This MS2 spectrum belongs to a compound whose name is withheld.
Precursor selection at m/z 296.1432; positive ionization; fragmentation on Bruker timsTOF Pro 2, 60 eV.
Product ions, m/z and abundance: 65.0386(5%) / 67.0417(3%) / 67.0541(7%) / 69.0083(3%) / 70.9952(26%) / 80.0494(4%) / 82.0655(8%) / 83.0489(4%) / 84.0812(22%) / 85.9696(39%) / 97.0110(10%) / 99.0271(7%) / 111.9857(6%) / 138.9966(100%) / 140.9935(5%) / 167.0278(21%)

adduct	[M+H]+
formula	C14H21N3O2S
smiles	CCOCC1CCN(C(=O)Nc2nc(C3CC3)cs2)C1
